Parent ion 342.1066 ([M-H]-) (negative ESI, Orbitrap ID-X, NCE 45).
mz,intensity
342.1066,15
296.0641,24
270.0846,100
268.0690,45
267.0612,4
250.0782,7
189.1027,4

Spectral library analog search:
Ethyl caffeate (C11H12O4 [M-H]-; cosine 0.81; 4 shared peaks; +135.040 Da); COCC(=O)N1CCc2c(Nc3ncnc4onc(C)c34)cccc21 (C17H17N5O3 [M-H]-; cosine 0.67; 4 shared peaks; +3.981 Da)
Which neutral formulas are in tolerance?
C20H19ClFNO (-0.1 ppm), C14H27Cl2NO2S (-0.2 ppm), C10H22N3O8P (-1.7 ppm), C18H15F2N3O2 (+1.9 ppm), C10H14FN9O4 (-4.1 ppm); 39 CHNOPSFCl formulas within 5 ppm
What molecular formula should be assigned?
C18H15F2N3O2
Parent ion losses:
C2H6O (ethanol) to 296.0641
Canonical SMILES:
CCOC(=O)c1cnc2nc(C)ccc2c1Nc1ccc(F)c(F)c1
